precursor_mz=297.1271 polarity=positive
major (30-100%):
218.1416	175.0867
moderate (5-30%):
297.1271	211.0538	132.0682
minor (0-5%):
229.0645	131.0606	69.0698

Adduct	[M+H]+
Neutral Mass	296.1195
Candidate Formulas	C22H16O (-1.0 ppm), C14H20N2O3S (+1.2 ppm), C9H21ClN6OS (+4.1 ppm), C12H25O4PS (-4.4 ppm), C13H25ClO3S (-5.0 ppm); 19 CHNOPSFCl formulas within 5 ppm
Formula	C14H20N2O3S
Fragments	218.1416 C13H18N2O+, 211.0538 C9H11N2O2S+, 175.0867 C10H11N2O+, 132.0682 C8H8N2+, 69.0698 C5H9+
Smiles	Cc1cccc(C2=NC(C(C)C)CO2)c1NS(C)(=O)=O
Instrument	Orbitrap ID-X
Collision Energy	30% (normalized)
